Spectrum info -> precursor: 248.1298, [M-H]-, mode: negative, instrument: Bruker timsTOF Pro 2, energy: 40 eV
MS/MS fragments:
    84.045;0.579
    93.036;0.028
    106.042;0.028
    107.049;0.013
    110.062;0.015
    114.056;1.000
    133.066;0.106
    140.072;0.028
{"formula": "C14H19NO3", "smiles": "CC(Cc1ccc(O)cc1)NC(=O)C1CCOC1"}
